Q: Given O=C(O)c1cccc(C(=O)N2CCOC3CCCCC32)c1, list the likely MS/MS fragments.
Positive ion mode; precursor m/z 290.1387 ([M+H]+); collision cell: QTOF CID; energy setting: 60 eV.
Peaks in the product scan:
mass_to_charge = 65.039 i = 45, mass_to_charge = 75.023 i = 10, mass_to_charge = 79.055 i = 7, mass_to_charge = 93.034 i = 28, mass_to_charge = 115.055 i = 11, mass_to_charge = 121.029 i = 100, mass_to_charge = 148.039 i = 16, mass_to_charge = 149.024 i = 45
CCS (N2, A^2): 168.7
